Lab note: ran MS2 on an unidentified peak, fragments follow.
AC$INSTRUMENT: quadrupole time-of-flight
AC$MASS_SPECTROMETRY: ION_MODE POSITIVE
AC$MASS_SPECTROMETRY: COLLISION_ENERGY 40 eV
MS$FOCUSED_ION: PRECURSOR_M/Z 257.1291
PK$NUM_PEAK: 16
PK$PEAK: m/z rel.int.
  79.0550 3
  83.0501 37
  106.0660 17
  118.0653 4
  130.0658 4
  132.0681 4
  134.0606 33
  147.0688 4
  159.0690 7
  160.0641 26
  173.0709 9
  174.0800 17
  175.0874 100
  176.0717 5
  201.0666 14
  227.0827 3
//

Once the [M+H]+ adduct is accounted for, M = 257.1291 - 1.0073 = 256.1218 Da.
Mass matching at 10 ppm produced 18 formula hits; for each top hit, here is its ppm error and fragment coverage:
C8H16N8S -0.2 ppm, 83%
C6H18FN6O2P +2.1 ppm, 96%
C15H16N2O2 +2.5 ppm, 100%
C10H17ClN6 +5.9 ppm, 83%
C8H13FN8O +8.5 ppm, 100%
Fragment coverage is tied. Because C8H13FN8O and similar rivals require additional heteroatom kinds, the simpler C15H16N2O2 is chosen (+2.5 ppm; RDBE 9).
Assign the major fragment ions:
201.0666 C11H9N2O2+, loss of C4H8
175.0874 C10H11N2O+, loss of C5H6O
174.0800 C10H10N2O+, loss of C5H7O
173.0709 C10H9N2O+, loss of C5H8O
160.0641 C9H8N2O+, loss of C6H9O
159.0690 C10H9NO+, loss of C5H8NO
130.0658 C9H8N+, loss of C6H9NO2
118.0653 C8H8N+, loss of C7H9NO2
83.0501 C5H7O+, loss of C10H10N2O
Match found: C15H16N2O2 / CC1CC1C(=O)Nc1cccc2c(=O)n(C)ccc12
